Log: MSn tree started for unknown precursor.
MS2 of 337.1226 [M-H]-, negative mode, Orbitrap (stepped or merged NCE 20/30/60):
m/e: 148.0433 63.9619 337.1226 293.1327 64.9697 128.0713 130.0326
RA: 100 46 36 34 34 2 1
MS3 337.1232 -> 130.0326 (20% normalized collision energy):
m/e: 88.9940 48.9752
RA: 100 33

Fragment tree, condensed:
C16H21N2O4S- -(C11H13NO3)-> C5H8NOS-
Formula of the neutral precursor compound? C16H22N2O4S
SMILES: O=C(O)C1CCCN(S(=O)(=O)N(Cc2ccccc2)C2CC2)C1
